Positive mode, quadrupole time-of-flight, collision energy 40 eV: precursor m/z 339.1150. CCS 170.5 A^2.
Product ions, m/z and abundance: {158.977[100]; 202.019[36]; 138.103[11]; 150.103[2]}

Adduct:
[M+H]+
Determine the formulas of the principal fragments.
202.019 C9H10Cl2N+, 158.977 C7H5Cl2+, 138.103 C7H12N3+
The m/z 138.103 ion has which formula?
C7H12N3+
What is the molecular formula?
C16H20Cl2N4
Unsaturation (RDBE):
8
Which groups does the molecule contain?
tertiary amine, benzene ring, aryl chloride
SMILES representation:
CN(Cc1cc(Cl)cc(Cl)c1)Cc1nnc2n1CCCCC2
